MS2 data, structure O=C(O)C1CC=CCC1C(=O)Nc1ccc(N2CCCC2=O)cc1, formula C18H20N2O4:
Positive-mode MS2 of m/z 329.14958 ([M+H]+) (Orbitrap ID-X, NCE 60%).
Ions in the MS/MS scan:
Mass = 175.08636 177.10207 79.05382 81.06948 69.03312 203.08130 229.09717 132.08041 107.05995 107.04873 241.09700 97.06445 159.09135 121.07565
Height = 999 259 198 128 81 76 68 67 39 33 31 24 24 23
